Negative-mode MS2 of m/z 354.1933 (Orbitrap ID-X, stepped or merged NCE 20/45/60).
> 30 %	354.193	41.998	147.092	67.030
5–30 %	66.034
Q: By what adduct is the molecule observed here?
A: [M-H]-
Q: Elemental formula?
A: C19H25N5O2
Q: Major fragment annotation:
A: 147.092 C9H11N2-, 67.030 C3H3N2-, 66.034 C4H4N-, 41.998 CNO-
Q: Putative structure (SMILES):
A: Cc1nc(C2CC2)nc(C)c1C(=O)NC1CC(Cn2cccn2)CC1O
